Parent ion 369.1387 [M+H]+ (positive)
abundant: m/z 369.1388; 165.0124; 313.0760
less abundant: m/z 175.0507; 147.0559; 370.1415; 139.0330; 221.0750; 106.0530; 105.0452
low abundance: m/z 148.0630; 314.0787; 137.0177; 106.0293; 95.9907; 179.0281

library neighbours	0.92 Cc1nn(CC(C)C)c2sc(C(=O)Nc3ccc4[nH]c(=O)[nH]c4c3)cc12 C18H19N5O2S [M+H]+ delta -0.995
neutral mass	368.1307
candidate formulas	C19H20N4O2S (+2.0 ppm), C15H23ClF6O (-7.4 ppm), C15H22F2O8 (+8.6 ppm); 104 CHNOPSFCl formulas within 10 ppm
formula	C19H20N4O2S
fragments	313.0760 C15H13N4O2S+, 221.0750 C11H13N2OS+, 175.0507 C9H7N2O2+, 165.0124 C7H5N2OS+, 147.0559 C8H7N2O+, 139.0330 C6H7N2S+, 106.0530 C6H6N2+, 105.0452 C6H5N2+
name	3-methyl-N-(2-methyl-1,3-benzoxazol-5-yl)-1-(2-methylpropyl)-1H-thieno[2,3-c]pyrazole-5-carboxamide
smiles	Cc1nc2cc(NC(=O)c3cc4c(C)nn(CC(C)C)c4s3)ccc2o1
instrument	Bruker timsTOF Pro 2
collision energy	20/40/60 eV combined
ccs	196.4
